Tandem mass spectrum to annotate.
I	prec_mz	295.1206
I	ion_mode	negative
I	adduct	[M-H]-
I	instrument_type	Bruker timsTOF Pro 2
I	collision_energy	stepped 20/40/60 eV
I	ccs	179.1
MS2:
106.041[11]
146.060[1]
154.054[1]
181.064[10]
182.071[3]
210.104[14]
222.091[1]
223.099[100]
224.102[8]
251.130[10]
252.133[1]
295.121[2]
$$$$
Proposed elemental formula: C16H16N4O2. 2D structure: CCn1cc(-c2nn(-c3ccccc3)cc2C(=O)O)c(C)n1.
